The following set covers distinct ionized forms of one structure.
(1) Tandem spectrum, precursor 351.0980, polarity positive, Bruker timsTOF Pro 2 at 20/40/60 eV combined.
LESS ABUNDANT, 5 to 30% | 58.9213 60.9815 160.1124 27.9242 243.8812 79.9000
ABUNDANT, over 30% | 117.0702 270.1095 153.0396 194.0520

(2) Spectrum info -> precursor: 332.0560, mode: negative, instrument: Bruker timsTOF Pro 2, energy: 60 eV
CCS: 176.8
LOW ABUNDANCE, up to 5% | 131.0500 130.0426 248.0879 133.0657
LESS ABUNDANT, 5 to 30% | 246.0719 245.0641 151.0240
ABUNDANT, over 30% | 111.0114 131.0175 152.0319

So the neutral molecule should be 333.0642 from 351.0980 as [M+NH4]+; 333.0633 from 332.0560 as [M-H]-.
{"formula": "C17H13F2NO2S", "fragments": "from the [M+NH4]+ precursor, 117.0702 C9H9+", "smiles": "C#Cc1cc(F)c(NS(=O)(=O)c2ccc3c(c2)CCC3)c(F)c1", "name": "N-(4-ethynyl-2,6-difluorophenyl)-2,3-dihydro-1H-indene-5-sulfonamide"}
